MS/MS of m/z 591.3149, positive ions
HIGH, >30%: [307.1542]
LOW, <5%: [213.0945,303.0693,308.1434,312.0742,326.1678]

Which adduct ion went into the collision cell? [2M+Na]+. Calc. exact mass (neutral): 284.1637. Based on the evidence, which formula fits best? C16H20N4O. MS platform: Bruker timsTOF Pro 2. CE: 20/40/60 eV combined. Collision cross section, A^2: 229.9.
